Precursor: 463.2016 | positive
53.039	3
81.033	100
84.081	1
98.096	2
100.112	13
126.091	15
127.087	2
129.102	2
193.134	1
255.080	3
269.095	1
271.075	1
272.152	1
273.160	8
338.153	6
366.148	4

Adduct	[M+H]+
Neutral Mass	462.1937
Formula	C22H30N4O5S
Fragments	366.148 C17H24N3O4S+; 338.153 C16H24N3O3S+; 126.091 C7H12NO+; 100.112 C6H14N+; 81.033 C5H5O+
Smiles	O=C(NCc1ccco1)C1CCCN(S(=O)(=O)c2c[nH]c(C(=O)N3CCCCCC3)c2)C1
Name	1-{[5-(AZEPANE-1-CARBONYL)-1H-PYRROL-3-YL]SULFONYL}-N-[(FURAN-2-YL)METHYL]PIPERIDINE-3-CARBOXAMIDE
Instrument	Orbitrap ID-X
Collision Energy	NCE 30%
